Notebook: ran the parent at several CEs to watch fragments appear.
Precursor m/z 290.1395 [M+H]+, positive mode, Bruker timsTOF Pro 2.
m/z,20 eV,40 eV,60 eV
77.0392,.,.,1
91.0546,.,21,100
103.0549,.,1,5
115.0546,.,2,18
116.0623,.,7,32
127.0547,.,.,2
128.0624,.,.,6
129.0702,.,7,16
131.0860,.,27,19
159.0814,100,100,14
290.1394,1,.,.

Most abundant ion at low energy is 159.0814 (C11H11O+); at high energy it is 91.0546 (C7H7+).
fragments	159.0814 C11H11O+; 131.0860 C10H11+; 129.0702 C10H9+; 116.0623 C9H8+; 115.0546 C9H7+; 91.0546 C7H7+
formula	C16H19NO4
smiles	O=C(O)C1COCCN1C(=O)c1ccc2c(c1)CCCC2
name	4-(5,6,7,8-tetrahydronaphthalene-2-carbonyl)morpholine-3-carboxylic acid
